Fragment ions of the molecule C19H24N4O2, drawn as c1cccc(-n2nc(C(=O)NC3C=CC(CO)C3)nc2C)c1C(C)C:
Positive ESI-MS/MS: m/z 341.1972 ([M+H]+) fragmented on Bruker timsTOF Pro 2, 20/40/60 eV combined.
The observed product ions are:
77.0387	9	C6H5+
79.0542	11	C6H7+
91.0546	16	C7H7+
119.0617	5
158.0928	8
228.1137	86	C13H14N3O+
245.1403	100	C13H17N4O+
341.1967	5	C19H25N4O2+
Collision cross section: 185.9
